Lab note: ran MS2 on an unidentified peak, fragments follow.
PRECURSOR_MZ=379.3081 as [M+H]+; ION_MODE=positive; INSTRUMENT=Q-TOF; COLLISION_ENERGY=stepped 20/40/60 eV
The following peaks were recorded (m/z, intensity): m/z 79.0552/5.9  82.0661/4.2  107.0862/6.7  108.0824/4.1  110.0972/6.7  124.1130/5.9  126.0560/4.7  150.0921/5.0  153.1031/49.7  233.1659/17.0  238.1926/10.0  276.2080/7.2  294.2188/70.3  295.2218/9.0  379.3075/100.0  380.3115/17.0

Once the [M+H]+ adduct is accounted for, M = 379.3081 - 1.0073 = 378.3008 Da.
Exam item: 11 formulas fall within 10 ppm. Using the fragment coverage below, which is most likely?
C14H38N10S +1.7 ppm, 39%
C21H38N4O2 +3.6 ppm, 88%
C14H35FN10O +7.6 ppm, 44%
Under C21H38N4O2, m/z 126.0560 reads as C6H8NO2+; under C14H35FN10O it has no valid formula.
Result: C21H38N4O2 explains the most MS/MS signal at +3.6 ppm, RDBE 5.
Fragments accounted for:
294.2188 C16H28N3O2+, loss of piperidine (C5H11N)
276.2080 C16H26N3O+, loss of C5H13NO
238.1926 C13H24N3O+, loss of C8H15NO
233.1659 C14H21N2O+, loss of C7H18N2O
153.1031 C8H13N2O+, loss of C13H26N2O
124.1130 C8H14N+, loss of C13H25N3O2
110.0972 C7H12N+, loss of C14H27N3O2
107.0862 C8H11+, loss of C13H28N4O2
79.0552 C6H7+, loss of C15H32N4O2
Substructure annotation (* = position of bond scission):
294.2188 *C1(CNC(=O)N2CCC(O)(C3CC3)CC2)CCN(C)CC1
276.2080 *C1(CNC(=O)N2CCC(*)(C3CC3)CC2)CCN(C)CC1
238.1926 *C(=O)NCC1(N2CCCCC2)CCN(C)CC1
153.1031 *C(=O)NCC1(*)CCN(C)CC1
Confirmed: CN1CCC(CNC(=O)N2CCC(O)(C3CC3)CC2)(N2CCCCC2)CC1 (C21H38N4O2).
